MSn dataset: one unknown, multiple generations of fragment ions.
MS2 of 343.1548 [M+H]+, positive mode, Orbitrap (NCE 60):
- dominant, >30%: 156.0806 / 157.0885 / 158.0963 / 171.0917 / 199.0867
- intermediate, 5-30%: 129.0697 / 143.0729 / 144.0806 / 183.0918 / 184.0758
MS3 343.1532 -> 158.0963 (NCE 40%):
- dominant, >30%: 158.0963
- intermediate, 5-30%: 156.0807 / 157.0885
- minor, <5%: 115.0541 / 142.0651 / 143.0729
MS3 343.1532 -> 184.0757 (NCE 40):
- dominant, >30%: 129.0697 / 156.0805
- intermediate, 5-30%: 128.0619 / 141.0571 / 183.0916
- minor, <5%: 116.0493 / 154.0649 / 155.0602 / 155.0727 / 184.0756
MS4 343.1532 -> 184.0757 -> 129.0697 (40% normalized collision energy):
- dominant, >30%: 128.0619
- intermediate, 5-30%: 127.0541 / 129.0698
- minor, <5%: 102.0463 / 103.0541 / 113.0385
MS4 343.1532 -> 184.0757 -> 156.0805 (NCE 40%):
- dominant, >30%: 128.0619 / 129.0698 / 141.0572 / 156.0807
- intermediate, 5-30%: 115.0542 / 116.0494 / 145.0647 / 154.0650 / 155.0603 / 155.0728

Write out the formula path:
C21H19N4O+ -(C10H7N3O)-> C11H12N+
C21H19N4O+ -(C9H9N3)-> C12H10NO+ -(C2HNO)-> C10H9+
C21H19N4O+ -(C9H9N3)-> C12H10NO+ -(CO)-> C11H10N+
1. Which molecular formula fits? C21H18N4O
2. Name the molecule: N'-(1H-indol-3-ylmethylene)-2,6-dimethyl-3-quinolinecarbohydrazide
3. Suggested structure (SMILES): Cc1ccc2nc(C)c(C(=O)NN=Cc3c[nH]c4ccccc34)cc2c1
